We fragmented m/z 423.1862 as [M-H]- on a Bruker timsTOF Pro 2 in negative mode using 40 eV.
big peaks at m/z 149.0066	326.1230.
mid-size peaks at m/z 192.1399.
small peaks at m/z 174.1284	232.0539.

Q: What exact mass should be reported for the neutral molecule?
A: 424.1933
Q: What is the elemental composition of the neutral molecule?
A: C23H28N4O2S
Q: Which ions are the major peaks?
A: 326.1230 C19H20NO2S-, 192.1399 C12H18NO-, 149.0066 C8H5OS-
Q: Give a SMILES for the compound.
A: Cn1ccc(NC(=O)c2ccccc2SCC(=O)NC23CC4CC(CC(C4)C2)C3)n1
Q: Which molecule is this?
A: 2-({[(adamantan-1-yl)carbamoyl]methyl}sulfanyl)-N-(1-methyl-1H-pyrazol-3-yl)benzamide
